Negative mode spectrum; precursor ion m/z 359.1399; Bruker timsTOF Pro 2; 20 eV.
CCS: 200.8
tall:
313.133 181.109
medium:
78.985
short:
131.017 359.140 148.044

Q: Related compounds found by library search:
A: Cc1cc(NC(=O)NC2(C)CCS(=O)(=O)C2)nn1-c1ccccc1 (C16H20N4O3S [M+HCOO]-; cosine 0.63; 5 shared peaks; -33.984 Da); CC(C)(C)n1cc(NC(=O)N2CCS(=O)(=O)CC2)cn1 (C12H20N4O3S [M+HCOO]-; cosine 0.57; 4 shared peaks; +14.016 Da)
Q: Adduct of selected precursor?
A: [M+HCOO]-
Q: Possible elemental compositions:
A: C14H28Cl2O3 (+0.5 ppm), C13H22N4O3S (+1.4 ppm), C10H23FN4O4S (-2.3 ppm), C11H27N2O4PS (-3.9 ppm), C19H23O2P (-6.0 ppm); 41 CHNOPSFCl formulas within 10 ppm
Q: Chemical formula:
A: C13H22N4O3S
Q: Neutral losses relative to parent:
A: CH2O2 (formic acid from the adduct) to 313.133
Q: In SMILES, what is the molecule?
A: CC(C)c1nn(C)cc1NC(=O)NC1(C)CCS(=O)(=O)C1
